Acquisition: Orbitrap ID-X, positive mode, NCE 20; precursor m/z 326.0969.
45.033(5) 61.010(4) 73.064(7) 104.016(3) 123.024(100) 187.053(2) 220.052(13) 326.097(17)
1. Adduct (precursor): [M+H]+
2. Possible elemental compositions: C14H16FN3O3S (-0.1 ppm), C17H12F5N (+1.9 ppm), C9H19F4N3OS2 (-2.9 ppm); 33 CHNOPSFCl formulas within 5 ppm
3. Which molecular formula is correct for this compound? C14H16FN3O3S
4. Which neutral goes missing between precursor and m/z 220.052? C4H10OS
5. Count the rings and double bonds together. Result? 8
6. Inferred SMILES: c1cc(F)ccc1C(=O)NCc1nnc(SCCOCC)o1
